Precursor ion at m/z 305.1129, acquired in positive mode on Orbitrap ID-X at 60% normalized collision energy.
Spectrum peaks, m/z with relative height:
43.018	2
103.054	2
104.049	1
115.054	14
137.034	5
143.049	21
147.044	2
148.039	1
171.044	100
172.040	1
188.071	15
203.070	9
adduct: [M+H]+
formula: C15H16N2O5
rdbe: 9
smiles: COC(=O)C1C2c3ccccc3OC1(C)NC(=O)N2C(C)=O
